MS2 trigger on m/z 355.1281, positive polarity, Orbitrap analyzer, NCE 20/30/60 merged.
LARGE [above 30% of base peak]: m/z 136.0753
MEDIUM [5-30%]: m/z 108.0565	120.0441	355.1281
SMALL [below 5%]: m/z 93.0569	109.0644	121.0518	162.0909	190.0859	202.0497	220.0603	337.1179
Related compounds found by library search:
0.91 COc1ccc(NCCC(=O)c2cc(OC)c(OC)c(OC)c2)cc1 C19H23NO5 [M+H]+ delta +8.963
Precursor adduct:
[M+H]+
If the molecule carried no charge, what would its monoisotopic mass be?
354.1216
Possible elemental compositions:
C11H19F5N2O5 (-1.7 ppm), C19H18N2O5 (-2.1 ppm), C12H20F6N2OS (+2.2 ppm); 47 CHNOPSFCl formulas within 5 ppm
Predicted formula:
C19H18N2O5
Structure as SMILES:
COc1cccc(N2CC(C(=O)Nc3cccc(C(=O)O)c3)CC2=O)c1
